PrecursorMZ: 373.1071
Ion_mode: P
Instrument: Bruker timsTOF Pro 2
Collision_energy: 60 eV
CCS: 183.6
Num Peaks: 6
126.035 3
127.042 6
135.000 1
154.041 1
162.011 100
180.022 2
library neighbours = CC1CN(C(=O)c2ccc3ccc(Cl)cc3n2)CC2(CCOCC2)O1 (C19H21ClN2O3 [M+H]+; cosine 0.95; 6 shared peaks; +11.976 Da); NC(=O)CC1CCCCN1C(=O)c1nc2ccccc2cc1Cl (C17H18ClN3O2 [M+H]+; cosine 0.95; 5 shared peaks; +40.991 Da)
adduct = [M+H]+
candidate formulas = C8H17F5N6O3S (-1.3 ppm), C18H17ClN4O3 (+2.4 ppm), C16H21FN2O3S2 (+5.5 ppm), C19H12N6O3 (+7.4 ppm), C9H18F2N8O2S2 (+9.7 ppm); 143 CHNOPSFCl formulas within 10 ppm
formula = C18H17ClN4O3
fragments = 162.011 C9H5ClN+; 127.042 C9H5N+; 126.035 C9H4N+
smiles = COC1CC(c2nnc(C)o2)N(C(=O)c2ccc3ccc(Cl)cc3n2)C1
